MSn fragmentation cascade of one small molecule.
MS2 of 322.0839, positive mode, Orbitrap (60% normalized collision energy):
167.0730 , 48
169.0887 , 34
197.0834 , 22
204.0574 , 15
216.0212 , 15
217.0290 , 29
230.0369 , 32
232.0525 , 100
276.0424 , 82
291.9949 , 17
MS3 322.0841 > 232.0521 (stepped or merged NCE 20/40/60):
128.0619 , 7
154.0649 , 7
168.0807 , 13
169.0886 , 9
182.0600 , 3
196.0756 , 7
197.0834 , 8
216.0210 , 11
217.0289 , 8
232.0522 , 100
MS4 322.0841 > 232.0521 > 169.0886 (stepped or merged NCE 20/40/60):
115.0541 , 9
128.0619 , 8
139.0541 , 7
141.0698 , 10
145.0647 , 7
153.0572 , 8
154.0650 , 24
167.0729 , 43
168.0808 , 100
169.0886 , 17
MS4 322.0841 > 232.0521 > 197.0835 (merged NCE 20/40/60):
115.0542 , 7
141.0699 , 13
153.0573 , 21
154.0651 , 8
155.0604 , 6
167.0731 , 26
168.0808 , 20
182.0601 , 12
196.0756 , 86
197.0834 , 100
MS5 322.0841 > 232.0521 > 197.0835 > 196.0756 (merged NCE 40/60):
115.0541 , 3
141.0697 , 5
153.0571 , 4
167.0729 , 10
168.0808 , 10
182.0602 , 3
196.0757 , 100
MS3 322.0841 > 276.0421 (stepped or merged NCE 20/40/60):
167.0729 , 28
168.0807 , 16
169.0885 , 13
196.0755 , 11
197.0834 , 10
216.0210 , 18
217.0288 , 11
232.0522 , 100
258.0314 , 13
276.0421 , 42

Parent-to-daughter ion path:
C16H17ClNO4+ -(C3H6O3)-> C13H11ClNO+ -(CClO)-> C12H11N+
C16H17ClNO4+ -(C3H6O3)-> C13H11ClNO+ -(Cl)-> C13H11NO+ -(H)-> C13H10NO+
C16H17ClNO4+ -(C2H6O)-> C14H11ClNO3+
Give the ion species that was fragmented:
[M+H]+
Predicted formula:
C16H16ClNO4
SMILES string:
CCOC(=O)c1cc(-c2cc(Cl)ccc2C(=O)O)n(C)c1C
